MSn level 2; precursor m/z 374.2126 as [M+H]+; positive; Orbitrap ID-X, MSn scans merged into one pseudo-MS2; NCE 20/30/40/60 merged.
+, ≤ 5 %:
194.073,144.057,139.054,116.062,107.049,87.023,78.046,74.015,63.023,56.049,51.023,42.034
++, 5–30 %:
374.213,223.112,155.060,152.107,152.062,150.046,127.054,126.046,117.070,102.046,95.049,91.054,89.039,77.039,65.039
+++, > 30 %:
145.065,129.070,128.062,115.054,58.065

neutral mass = 373.2042
precursor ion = C25H28NO2+
diagnostic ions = 77.039 = phenyl
formula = C25H27NO2
rdbe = 13
name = Endoxifen
smiles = c1cc(OCCNC)ccc1C(=C(CC)c1ccccc1)c1ccc(O)cc1
reported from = Homo sapiens
